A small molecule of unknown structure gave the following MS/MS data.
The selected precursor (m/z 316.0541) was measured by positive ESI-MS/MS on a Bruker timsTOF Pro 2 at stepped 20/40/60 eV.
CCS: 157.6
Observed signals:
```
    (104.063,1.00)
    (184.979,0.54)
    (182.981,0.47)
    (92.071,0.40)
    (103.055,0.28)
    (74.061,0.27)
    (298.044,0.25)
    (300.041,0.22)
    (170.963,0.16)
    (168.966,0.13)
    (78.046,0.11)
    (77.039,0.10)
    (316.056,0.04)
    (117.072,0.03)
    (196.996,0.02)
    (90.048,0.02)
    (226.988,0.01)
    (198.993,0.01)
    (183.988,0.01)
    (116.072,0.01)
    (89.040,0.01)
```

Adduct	[M+H]+
Neutral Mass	315.0470
Precursor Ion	C13H19BrNO3+
Diagnostic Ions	77.039 = phenyl
Formula	C13H18BrNO3
Groups	amide; alcohol; benzene ring; aryl bromide
Name	3-(2-bromophenyl)-N-(1,3-dihydroxypropan-2-yl)butanamide
Smiles	CC(CC(=O)NC(CO)CO)c1ccccc1Br
